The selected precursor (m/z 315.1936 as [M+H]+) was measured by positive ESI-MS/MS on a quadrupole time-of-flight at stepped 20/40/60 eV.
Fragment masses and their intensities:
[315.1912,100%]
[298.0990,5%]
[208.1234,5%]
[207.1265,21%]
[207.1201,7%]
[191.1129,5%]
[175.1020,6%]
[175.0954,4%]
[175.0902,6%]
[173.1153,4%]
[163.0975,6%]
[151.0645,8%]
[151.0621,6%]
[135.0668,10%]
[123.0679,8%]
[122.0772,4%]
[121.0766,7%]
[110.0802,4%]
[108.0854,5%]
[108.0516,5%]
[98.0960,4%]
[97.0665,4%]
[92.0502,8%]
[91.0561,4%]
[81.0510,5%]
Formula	C16H22N6O
Groups	methoxy, aniline nitrogen, pyridine, pyrrolidine, pyrimidine
Smiles	COC1CC(CNc2cc(C)ccn2)N(c2cc(N)ncn2)C1
